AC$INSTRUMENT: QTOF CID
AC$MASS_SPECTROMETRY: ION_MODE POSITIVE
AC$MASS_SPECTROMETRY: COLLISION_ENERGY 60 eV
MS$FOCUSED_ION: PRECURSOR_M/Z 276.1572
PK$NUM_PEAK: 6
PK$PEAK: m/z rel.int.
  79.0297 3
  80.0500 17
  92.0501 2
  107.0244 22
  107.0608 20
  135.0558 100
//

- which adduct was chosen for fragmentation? [M+H]+
- What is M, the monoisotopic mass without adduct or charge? 275.1495
- PRECURSOR_FORMULA: C12H18N7O+
- Main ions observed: 135.0558 C7H7N2O+; 107.0608 C6H7N2+; 107.0244 C5H3N2O+; 80.0500 C5H6N+
- Fragment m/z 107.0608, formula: C6H7N2+
- Fragment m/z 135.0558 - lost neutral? C5H11N5
- State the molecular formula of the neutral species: C12H17N7O
- Total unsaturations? 8
- What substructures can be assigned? amide; imidazole
- Annotated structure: CCCC(NC(=O)c1cn2c(n1)CCC2)c1nnn[nH]1
